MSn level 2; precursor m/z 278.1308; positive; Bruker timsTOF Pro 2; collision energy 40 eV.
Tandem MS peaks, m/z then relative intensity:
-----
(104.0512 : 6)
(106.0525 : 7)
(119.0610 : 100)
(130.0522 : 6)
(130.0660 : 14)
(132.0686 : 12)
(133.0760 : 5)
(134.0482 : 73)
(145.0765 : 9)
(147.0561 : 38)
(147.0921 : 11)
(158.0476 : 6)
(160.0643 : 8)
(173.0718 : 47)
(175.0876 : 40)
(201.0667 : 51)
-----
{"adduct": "[M+H]+", "formula": "C14H16FN3O2", "smiles": "n1(C2CC2)c(=O)[nH]c2ccc(C(=O)NCCCF)cc21"}
